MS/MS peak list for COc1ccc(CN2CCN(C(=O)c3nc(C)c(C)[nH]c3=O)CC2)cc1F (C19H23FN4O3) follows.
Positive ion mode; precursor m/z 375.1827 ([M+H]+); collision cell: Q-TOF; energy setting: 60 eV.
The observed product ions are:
Dominant (30-100%): 139.056 [C8H8FO+]. Intermediate (5-30%): 77.039, 96.037 [C6H5F+], 105.034 [C7H5O+], 109.045 [C7H6F+]. Minor (0-5%): 91.055 [C7H7+], 124.032.
Ion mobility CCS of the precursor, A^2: 190.8
